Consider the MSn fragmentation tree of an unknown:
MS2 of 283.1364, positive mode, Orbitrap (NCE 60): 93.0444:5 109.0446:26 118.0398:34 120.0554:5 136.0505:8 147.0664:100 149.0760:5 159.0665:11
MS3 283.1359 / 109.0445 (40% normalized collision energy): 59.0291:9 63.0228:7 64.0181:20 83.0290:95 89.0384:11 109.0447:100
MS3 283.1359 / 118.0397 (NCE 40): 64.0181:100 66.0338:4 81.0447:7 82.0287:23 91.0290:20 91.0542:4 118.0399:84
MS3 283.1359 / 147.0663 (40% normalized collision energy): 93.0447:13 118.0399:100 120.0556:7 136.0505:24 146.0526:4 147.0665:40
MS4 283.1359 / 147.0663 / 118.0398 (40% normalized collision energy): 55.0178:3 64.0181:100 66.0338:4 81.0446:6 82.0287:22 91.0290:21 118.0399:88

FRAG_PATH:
C16H16FN4+, minus C9H10N4 gives C7H6F+
C16H16FN4+, minus C10H12FN gives C6H4N3+
C16H16FN4+, minus C9H9F gives C7H7N4+, minus CH3N gives C6H4N3+
Which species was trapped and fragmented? [M+H]+. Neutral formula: C16H15FN4. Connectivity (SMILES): Fc1ccccc1C1CCN(c2ncnc3[nH]ccc23)C1.
